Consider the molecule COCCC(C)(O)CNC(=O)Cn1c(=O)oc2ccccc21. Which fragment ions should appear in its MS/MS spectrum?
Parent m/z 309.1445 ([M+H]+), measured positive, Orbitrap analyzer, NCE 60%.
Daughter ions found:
148.0389 (100, C8H6NO2+), 95.0488 (37, C6H7O+), 84.0804 (19, C5H10N+), 105.0444 (15), 104.0491 (10, C7H6N+), 67.0539 (5, C5H7+), 77.0383 (5, C6H5+)
